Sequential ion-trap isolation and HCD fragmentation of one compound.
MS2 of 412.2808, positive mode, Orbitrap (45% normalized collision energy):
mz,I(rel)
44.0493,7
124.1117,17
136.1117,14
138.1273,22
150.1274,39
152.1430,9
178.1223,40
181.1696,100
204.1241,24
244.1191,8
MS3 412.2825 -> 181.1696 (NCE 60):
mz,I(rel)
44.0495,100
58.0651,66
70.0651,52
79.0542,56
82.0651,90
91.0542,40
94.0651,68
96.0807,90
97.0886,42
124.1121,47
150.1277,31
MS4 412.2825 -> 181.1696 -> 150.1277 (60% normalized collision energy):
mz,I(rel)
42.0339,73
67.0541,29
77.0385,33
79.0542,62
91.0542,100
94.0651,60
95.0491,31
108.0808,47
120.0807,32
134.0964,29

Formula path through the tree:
C22H34N7O+ -(C11H13N5O)-> C11H21N2+ -(CH5N)-> C10H16N+
Q: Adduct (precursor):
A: [M+H]+
Q: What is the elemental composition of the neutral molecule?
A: C22H33N7O
Q: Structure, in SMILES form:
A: Cc1cc(C)nc(-n2nc(C)cc2NC(=O)CN2CCCC3(CCN(C)CC3)C2)n1
